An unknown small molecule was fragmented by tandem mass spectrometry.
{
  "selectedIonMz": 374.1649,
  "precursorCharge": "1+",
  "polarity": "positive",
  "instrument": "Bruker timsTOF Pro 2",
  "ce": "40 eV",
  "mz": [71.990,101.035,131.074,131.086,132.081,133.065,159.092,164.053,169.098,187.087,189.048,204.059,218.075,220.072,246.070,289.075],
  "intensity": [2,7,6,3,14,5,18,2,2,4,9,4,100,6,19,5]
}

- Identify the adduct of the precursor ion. [M+H]+
- Which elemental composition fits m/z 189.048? C10H9N2S+
- Determine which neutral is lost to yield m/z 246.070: C6H12N2O
- Formula: C18H23N5O2S
- List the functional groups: amide, urea, thioether, benzene ring
- Structure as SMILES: CCc1ccc(-c2nnc(SCC(=O)NC(=O)NC3CCCC3)[nH]2)cc1
